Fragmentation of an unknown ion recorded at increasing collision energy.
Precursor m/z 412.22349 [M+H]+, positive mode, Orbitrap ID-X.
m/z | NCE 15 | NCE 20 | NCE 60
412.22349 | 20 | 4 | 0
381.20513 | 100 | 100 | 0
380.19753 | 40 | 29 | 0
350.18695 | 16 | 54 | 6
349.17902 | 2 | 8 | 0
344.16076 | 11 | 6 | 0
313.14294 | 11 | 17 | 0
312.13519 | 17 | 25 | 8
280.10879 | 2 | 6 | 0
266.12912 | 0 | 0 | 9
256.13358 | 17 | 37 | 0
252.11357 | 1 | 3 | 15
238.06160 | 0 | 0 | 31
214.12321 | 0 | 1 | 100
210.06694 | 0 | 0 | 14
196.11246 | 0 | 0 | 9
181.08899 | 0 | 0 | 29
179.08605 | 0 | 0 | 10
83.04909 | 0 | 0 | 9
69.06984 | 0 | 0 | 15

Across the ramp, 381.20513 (C22H27N3O3+) is the base peak at the low end and 214.12321 (C14H16NO+) at the high end.
formula: C23H29N3O4
class: Organoheterocyclic compounds > Indoles and derivatives > Pyridoindoles
smiles: C=CC(C)(C)C12C=C(OC)C(=O)N3C(C(C)C)C(=O)NC31N(OC)c1ccccc12
